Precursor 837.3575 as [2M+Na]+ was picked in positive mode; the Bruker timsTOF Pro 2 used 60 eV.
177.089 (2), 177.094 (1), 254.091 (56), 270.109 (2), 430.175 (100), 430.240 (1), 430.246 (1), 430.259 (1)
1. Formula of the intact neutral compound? C23H25N3O4
2. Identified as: N-[2-(2,3-dihydro-1,4-benzodioxin-6-yl)propan-2-yl]-3-(8-methyl-4-oxo-3,4-dihydroquinazolin-3-yl)propanamide
3. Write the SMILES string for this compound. Cc1cccc2c(=O)n(CCC(=O)NC(C)(C)c3ccc4c(c3)OCCO4)cnc12
